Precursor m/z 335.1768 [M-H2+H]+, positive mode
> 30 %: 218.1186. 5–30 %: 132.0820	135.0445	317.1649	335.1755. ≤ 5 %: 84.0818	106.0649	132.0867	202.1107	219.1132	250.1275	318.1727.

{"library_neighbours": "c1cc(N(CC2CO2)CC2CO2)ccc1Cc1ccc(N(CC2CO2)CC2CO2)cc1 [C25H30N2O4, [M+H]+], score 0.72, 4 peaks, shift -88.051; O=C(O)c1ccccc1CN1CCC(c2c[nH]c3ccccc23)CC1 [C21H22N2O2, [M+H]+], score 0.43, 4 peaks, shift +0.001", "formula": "C21H24N2O2", "precursor_ion": "C21H23N2O2+", "smiles": "O=C(c1cccc(CO)c1)N1CCCC1CN1CCc2ccccc21", "instrument": "Bruker timsTOF Pro 2", "collision_energy": "20 eV"}
